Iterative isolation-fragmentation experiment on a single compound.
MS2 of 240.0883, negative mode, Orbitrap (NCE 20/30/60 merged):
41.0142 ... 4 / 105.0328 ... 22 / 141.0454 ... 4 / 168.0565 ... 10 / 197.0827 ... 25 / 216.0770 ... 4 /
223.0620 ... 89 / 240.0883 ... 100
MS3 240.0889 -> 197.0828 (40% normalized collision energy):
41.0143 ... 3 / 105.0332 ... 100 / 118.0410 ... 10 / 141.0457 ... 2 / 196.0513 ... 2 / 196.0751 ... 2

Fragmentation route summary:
C12H10N5O- -(CHNO)-> C11H9N4-
Adduct:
[M-H]-
What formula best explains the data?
C12H11N5O
Assign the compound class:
Organoheterocyclic compounds > Pyrrolopyrimidines
Proposed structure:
Nc1nc(=O)c2[nH]cc(Cc3cccnc3)c2[nH]1
What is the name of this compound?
2-amino-7-(pyridin-3-ylmethyl)-1,5-dihydropyrrolo[3,2-d]pyrimidin-4-one
